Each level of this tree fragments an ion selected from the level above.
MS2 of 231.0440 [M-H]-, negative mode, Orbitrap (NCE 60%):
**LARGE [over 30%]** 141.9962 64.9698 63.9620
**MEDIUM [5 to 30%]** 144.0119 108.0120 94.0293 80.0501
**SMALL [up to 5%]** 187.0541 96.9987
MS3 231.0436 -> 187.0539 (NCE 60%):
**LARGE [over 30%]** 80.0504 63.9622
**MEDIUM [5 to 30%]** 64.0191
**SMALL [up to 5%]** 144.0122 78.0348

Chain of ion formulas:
C8H11N2O4S- -(CO2)-> C7H11N2O2S-
Question: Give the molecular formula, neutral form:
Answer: C8H12N2O4S
Question: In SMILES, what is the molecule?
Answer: CN(C)S(=O)(=O)c1cc(C(=O)O)n(C)c1
